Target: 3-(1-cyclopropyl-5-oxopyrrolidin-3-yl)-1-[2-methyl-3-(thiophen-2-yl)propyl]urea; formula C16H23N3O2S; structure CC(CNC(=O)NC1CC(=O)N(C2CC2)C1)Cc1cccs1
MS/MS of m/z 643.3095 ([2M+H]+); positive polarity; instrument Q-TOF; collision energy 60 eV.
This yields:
MZ=96.081|INT=24;MZ=99.092|INT=4;MZ=124.076|INT=100;MZ=139.059|INT=10
MZ=141.103|INT=10;MZ=156.086|INT=5;MZ=182.065|INT=5;MZ=199.091|INT=6
CCS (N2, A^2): 248.2
